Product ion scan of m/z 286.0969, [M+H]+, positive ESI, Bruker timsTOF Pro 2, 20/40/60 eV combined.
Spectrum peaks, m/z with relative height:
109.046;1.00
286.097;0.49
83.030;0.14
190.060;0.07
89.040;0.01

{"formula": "C13H11F4N3", "groups": "benzene ring, pyrimidine, trifluoromethyl, aryl fluoride", "smiles": "Cc1cc(C(F)(F)F)nc(NCc2cccc(F)c2)n1"}
